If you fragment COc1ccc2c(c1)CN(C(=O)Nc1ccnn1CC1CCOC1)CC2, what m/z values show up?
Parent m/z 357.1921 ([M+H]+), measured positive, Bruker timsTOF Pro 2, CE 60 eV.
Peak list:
194.093:80 175.064:100 172.076:87 147.082:15 147.069:64 146.061:40 135.081:51 122.035:73 117.070:19 115.055:29 110.035:64 91.055:21
